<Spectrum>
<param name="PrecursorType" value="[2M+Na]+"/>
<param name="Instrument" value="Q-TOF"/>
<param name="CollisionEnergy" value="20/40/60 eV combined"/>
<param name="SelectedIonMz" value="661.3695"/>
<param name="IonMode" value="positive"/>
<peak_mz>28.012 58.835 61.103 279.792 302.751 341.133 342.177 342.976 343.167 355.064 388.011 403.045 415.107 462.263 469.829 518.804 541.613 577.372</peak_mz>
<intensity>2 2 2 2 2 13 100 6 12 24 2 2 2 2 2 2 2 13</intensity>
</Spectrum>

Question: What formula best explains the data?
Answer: C17H25N3O3
